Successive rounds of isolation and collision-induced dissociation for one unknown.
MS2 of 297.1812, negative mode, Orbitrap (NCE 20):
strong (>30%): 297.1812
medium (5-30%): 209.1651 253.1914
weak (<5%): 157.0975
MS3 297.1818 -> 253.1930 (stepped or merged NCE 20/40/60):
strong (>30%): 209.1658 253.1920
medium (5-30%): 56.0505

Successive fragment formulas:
C15H25N2O4- -(CO2)-> C14H25N2O2-
Adduct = [M-H]-
Formula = C15H26N2O4
Smiles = CC1OC(C)C(C(=O)N2CCCN(CC(=O)O)CC2)C1C
